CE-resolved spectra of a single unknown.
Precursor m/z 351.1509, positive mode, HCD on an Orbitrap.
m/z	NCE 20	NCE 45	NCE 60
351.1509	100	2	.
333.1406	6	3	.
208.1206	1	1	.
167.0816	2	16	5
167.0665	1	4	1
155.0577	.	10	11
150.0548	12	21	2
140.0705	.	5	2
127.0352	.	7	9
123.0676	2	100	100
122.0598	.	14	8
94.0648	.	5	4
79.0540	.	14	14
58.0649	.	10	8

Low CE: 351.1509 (C18H21F2N2O3+) most intense. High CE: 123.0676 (C7H9NO+) most intense.
Question: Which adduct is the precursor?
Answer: [M+H]+
Question: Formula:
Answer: C18H20F2N2O3
Question: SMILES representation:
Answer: CCc1cc(C(=O)NC(CC)C(O)c2c(F)cccc2F)cc(=O)[nH]1
